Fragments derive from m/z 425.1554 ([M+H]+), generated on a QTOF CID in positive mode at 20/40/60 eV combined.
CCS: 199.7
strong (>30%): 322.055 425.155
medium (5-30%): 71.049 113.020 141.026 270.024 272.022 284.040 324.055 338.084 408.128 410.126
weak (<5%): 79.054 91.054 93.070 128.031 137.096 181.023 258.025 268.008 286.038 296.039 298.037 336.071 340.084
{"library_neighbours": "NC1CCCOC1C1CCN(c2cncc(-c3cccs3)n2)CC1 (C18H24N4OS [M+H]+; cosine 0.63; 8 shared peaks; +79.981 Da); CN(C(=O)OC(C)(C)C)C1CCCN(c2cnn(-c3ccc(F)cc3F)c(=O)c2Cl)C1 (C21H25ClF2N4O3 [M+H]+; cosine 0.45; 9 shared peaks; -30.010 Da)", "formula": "C20H23ClF2N4O2", "groups": "primary amine, benzene ring, piperidine, aryl fluoride, aryl chloride", "smiles": "NC1CCCOC1C1CCN(c2cnn(-c3ccc(F)cc3F)c(=O)c2Cl)CC1"}
